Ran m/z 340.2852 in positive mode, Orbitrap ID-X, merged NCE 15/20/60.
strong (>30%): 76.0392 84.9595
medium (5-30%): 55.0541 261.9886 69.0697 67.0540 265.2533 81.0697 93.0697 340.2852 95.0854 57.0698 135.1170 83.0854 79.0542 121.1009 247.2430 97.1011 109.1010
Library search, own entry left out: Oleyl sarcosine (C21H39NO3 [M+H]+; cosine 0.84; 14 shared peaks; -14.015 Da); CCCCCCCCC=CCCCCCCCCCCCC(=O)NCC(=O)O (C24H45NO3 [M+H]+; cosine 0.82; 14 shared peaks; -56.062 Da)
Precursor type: [M+H]+
Candidate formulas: C20H37NO3 (+1.7 ppm)
Formula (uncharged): C20H37NO3
Can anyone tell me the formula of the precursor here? C20H38NO3+
Annotate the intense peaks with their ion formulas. 265.2533 C18H33O+, 76.0392 C2H6NO2+, 69.0697 C5H9+, 67.0540 C5H7+, 55.0541 C4H7+
Neutral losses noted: C2H5NO2 (glycine) to 265.2533
Marker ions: 57.0698 = butyl cation
What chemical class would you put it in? Organic acids and derivatives > Carboxylic acids and derivatives > Amino acids, peptides, and analogues
Suggested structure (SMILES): CCCCCCCCC=CCCCCCCCC(=O)NCC(=O)O
Substance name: N-oleoylglycine
Detected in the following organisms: Homo sapiens
